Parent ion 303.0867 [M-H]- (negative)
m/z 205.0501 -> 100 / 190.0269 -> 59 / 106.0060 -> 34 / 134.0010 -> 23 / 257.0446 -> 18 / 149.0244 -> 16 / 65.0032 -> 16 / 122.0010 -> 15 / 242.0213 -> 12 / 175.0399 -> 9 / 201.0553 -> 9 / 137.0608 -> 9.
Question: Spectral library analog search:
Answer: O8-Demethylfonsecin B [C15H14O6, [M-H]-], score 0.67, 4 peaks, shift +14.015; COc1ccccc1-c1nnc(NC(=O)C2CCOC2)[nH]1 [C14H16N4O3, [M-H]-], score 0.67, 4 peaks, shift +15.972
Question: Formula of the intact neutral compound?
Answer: C16H16O6
Question: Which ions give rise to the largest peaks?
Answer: 257.0446 C14H9O5-, 205.0501 C11H9O4-, 190.0269 C10H6O4-, 149.0244 C8H5O3-, 134.0010 C7H2O3-, 122.0010 C6H2O3-, 106.0060 C6H2O2-, 65.0032 C4HO-
Question: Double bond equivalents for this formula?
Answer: 9
Question: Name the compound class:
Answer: Benzofurans
Question: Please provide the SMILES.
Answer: COC1=CC(=O)CC(C)C12Oc1cc(OC)cc(O)c1C2=O
Question: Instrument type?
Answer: Orbitrap ID-X
Question: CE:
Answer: NCE 60
